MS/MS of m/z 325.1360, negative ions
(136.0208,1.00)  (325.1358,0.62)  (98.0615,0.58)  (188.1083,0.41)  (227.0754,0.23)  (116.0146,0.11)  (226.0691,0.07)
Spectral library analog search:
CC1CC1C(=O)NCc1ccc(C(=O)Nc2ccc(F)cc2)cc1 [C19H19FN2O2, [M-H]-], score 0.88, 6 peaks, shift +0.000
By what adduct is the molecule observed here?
[M-H]-
If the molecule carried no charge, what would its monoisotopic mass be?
326.1431
Neutral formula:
C19H19FN2O2
double_bond_equivalents:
11
Identify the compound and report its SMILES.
O=C(Nc1ccc(F)cc1)c1ccc(CN2CCCCC2=O)cc1
Record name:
N-(4-fluorophenyl)-4-[(2-oxopiperidin-1-yl)methyl]benzamide
MS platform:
Bruker timsTOF Pro 2
Energy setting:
40 eV
CCS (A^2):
187.8
